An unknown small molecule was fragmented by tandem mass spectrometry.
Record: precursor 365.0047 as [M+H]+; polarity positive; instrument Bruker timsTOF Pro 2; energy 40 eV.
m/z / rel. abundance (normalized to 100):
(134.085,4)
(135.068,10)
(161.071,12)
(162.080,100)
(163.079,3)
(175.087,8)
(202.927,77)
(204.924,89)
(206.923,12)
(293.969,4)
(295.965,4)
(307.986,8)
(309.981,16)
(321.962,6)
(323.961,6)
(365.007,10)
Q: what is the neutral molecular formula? C16H14BrClN2O
Resolved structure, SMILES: CN1Cc2ccc(NCc3ccc(Br)cc3Cl)cc2C1=O
